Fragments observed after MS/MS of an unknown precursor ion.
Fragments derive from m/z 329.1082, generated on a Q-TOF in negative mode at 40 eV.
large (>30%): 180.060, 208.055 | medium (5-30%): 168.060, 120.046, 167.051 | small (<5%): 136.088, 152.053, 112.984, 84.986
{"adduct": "[M-H]-", "formula": "C16H18N4O2S", "smiles": "O=C(CSc1nnc(C2CCCC2)[nH]1)NC(=O)c1ccccc1"}
